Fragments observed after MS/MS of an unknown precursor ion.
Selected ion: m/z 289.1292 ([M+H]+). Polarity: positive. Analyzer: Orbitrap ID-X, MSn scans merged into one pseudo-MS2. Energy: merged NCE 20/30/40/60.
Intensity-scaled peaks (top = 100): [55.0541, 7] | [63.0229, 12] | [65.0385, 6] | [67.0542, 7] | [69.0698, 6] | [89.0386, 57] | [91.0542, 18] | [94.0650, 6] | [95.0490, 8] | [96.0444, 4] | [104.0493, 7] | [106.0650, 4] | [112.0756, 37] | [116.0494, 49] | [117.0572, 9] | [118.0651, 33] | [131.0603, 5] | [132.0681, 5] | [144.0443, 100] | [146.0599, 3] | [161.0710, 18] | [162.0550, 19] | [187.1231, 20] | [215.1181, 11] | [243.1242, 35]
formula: C14H16N4O3
groups: carboxylic acid, amide, benzene ring
smiles: CC(C)C(NC(=O)c1cn(-c2ccccc2)nn1)C(=O)O
